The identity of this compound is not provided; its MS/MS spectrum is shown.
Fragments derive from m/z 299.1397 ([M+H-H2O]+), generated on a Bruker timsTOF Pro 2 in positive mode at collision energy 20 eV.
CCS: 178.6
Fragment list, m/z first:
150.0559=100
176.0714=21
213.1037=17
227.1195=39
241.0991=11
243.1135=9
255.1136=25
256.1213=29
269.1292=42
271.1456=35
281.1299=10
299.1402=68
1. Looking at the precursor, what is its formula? C17H19N2O3+
2. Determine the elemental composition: C17H20N2O4
3. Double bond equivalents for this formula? 9
4. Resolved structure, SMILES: CCOc1ccc(NC(=O)c2noc3c2CCCC3)cc1CO
